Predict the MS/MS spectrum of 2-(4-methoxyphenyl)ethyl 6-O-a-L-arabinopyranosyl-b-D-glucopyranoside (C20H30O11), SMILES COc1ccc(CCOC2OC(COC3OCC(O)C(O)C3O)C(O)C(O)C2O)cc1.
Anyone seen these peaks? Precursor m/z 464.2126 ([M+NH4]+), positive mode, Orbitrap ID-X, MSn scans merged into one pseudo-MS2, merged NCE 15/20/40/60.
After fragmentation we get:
+++, over 30% | 73.0282 [C3H5O2+] / 91.0542 [C7H7+] / 103.0542 [C8H7+] / 105.0698 [C8H9+] / 135.0804 [C9H11O+]
++, 5 to 30% | 69.0333 [C4H5O+] / 77.0385 [C6H5+] / 79.0542 [C6H7+] / 85.0282 [C4H5O2+] / 133.0494 [C5H9O4+] / 145.0495 [C6H9O4+] / 464.2127
